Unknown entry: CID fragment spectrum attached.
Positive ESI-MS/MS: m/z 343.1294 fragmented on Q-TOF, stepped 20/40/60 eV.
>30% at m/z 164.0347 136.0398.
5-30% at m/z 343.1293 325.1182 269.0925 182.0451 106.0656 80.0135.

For [M+H]+ the neutral molecule weighs 343.1294 - 1.0073 = 342.1221.
Tolerance 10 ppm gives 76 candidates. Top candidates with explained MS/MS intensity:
C11H18N8O3S -0.4 ppm, 100%
C18H18N2O5 +1.6 ppm, 100%
C13H19ClN6O3 +4.1 ppm, 100%
Candidate C18H18N2O5 preferred (+1.6 ppm, RDBE 11); candidates such as C11H18N8O3S achieve the same coverage only with more heteroatom kinds.
Key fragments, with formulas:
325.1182 C18H17N2O4+, loss of water (H2O)
269.0925 C15H13N2O3+, loss of C3H6O2 (methyl acetate or propionic acid)
164.0347 C8H6NO3+, loss of C10H13NO2
136.0398 C7H6NO2+, loss of C11H13NO3
106.0656 C7H8N+, loss of C11H11NO5
80.0135 C4H2NO+, loss of C14H17NO4
Substructure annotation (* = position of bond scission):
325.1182 *C(=O)C(C)Cc1ccc(NC(=O)c2ccc3c(n2)OCCO3)cc1
269.0925 *Cc1ccc(NC(=O)c2ccc3c(n2)OCCO3)cc1
164.0347 *C(=O)c1ccc2c(n1)OCCO2
136.0398 *c1ccc2c(n1)OCCO2
Hence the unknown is CC(Cc1ccc(NC(=O)c2ccc3c(n2)OCCO3)cc1)C(=O)O, corresponding to C18H18N2O5.
